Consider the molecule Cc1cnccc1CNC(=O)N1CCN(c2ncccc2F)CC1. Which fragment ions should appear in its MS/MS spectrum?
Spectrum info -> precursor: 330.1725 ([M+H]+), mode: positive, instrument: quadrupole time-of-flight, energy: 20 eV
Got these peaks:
- TALL [above 30% of base peak]: 182.1092 [C9H13FN3+] / 208.0886 [C10H11FN3O+] / 330.1737 [C17H21FN5O+]
- MEDIUM [5-30%]: 139.0678 [C7H8FN2+] / 149.0716 [C8H9N2O+]
- SHORT [below 5%]: 165.0831 [C9H10FN2+] / 166.0776 [C8H9FN3+]
